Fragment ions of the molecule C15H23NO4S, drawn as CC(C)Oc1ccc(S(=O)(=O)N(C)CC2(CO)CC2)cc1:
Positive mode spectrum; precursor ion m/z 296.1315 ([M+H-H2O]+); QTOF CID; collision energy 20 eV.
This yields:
296.132|53[C15H22NO3S+] 199.043|550[C9H11O3S+] 156.996|1000[C6H5O3S+] 109.029|54 93.034|62[C6H5O+] 82.066|24[C5H8N+]
CCS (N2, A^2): 174.5
